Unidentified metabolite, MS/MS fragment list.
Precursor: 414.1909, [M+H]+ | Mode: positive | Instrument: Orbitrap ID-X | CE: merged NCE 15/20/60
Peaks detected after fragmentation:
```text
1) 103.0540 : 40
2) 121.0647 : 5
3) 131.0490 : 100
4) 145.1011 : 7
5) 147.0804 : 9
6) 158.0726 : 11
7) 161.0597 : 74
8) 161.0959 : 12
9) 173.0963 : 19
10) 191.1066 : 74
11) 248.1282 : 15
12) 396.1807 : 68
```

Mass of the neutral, [M+H]+ basis: 414.1909 - 1.0073 = 413.1836 Da
Entry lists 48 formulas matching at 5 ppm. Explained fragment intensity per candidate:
C23H27NO6 -0.5 ppm, 100%
C16H27N7O4S -2.2 ppm, 100%
C20H28FNO7 -3.3 ppm, 100%
Equal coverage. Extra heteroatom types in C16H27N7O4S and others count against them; C23H27NO6 stands (-0.5 ppm, RDBE 11).
So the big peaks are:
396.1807 C23H26NO5+, loss of water (H2O)
191.1066 C12H15O2+, loss of C11H13NO4
161.0597 C10H9O2+, loss of C13H19NO4
131.0490 C9H7O+, loss of C14H21NO5
103.0540 C8H7+, loss of C15H21NO6
Possible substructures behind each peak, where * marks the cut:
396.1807 *C(CCNC(=O)C1(c2ccccc2OC)CCOCC1)c1ccc2c(c1)OCO2
191.1066 *C1(c2ccccc2OC)CCOCC1
161.0597 *CCC(*)c1ccc2c(c1)OCO2
The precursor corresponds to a C23H27NO6 species with structure COc1ccccc1C1(C(=O)NCCC(O)c2ccc3c(c2)OCO3)CCOCC1.
